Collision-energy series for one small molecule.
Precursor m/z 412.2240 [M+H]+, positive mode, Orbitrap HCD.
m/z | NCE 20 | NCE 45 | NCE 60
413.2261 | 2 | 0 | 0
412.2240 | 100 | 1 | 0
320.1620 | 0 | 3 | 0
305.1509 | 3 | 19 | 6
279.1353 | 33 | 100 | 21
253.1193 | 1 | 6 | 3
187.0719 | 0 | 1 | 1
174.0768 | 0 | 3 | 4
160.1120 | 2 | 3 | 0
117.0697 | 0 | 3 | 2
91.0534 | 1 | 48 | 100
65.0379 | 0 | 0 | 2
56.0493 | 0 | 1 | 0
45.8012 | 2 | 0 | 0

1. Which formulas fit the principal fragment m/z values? 305.1509 C17H17N6+; 279.1353 C15H15N6+
2. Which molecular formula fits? C24H25N7
3. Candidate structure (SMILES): c1ccc(CNc2nc(N3CCN(Cc4ccccc4)CC3)nc3nccnc23)cc1
